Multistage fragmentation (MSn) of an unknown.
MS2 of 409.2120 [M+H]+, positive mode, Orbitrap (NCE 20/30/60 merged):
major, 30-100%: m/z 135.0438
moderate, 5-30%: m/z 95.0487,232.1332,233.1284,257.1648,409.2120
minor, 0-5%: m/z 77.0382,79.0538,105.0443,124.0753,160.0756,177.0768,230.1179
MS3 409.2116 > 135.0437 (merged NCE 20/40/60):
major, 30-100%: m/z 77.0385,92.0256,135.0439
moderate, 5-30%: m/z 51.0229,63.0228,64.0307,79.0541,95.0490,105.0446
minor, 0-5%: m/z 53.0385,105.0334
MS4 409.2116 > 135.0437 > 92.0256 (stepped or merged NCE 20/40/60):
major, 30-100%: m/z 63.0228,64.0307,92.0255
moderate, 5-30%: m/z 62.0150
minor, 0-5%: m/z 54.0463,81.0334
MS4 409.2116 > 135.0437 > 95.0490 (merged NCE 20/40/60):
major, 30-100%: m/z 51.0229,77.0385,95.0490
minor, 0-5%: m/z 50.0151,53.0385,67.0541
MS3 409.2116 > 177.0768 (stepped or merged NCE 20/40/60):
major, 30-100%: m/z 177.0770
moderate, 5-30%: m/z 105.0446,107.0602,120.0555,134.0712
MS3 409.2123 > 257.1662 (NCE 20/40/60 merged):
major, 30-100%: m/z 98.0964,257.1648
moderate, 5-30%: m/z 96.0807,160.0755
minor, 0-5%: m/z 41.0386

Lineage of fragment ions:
C24H29N2O4+ -(C16H22N2O2)-> C8H7O2+ -(C2H3O)-> C6H4O+
C24H29N2O4+ -(C16H22N2O2)-> C8H7O2+ -(C2O)-> C6H7O+
C24H29N2O4+ -(C8H8O3)-> C16H21N2O+
What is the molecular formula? C24H28N2O4. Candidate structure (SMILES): COc1ccccc1C(=O)N1CCC(COc2ccccc2C(=O)NC2CC2)CC1.
